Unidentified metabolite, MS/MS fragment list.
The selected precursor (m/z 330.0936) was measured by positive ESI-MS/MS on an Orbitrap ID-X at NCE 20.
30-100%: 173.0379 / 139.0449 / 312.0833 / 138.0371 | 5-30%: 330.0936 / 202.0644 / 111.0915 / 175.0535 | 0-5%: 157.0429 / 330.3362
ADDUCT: [M+H]+
NEUTRAL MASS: 329.0868
PRECURSOR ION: C13H20N3O3S2+
FRAGMENTS: 312.0833 C13H18N3O2S2+; 202.0644 C7H12N3O2S+; 175.0535 C6H11N2O2S+; 173.0379 C6H9N2O2S+; 157.0429 C6H9N2OS+; 139.0449 C7H9NS+; 138.0371 C7H8NS+; 111.0915 C6H11N2+
NEUTRAL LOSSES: H2O (water) to 312.0833
FORMULA: C13H19N3O3S2
GROUPS: alcohol; sulfonamide; thiophene; pyrazole
SMILES: Cc1nn(C)c(C)c1S(=O)(=O)NCC(C)(O)c1cccs1
